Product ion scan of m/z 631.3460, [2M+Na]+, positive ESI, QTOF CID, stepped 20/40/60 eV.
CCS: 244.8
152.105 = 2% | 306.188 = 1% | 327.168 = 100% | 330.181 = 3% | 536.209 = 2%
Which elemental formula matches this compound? C17H24N2O3. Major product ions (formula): 327.168 C17H24N2NaO3+. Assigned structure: CC(C)OC1CCN(C(=O)NC2CCOc3ccccc32)C1.
